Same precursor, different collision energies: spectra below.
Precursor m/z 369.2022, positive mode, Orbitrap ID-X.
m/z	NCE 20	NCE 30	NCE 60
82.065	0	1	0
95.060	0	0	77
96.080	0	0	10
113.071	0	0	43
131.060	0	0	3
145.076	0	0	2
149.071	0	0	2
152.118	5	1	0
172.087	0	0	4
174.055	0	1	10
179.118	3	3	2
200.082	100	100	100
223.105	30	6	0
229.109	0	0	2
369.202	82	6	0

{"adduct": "[M+H]+", "fragments": "200.082 C11H10N3O+; 113.071 C5H9N2O+; 95.060 C5H7N2+", "formula": "C19H24N6O2", "smiles": "Cc1cc(C)n(-c2ccc(C(=O)N3CCC(N4CCNC4=O)CC3)cn2)n1"}
